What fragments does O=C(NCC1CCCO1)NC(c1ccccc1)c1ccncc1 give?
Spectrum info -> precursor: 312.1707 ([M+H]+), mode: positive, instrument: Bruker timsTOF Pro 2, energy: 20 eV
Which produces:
85.0648, 93 "C5H9O+"; 102.0916, 381 "C5H12NO+"; 168.0812, 132 "C12H10N+"; 185.1074, 22 "C12H13N2+"; 211.0868, 737 "C13H11N2O+"; 312.1708, 999 "C18H22N3O2+"
CCS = 179.8
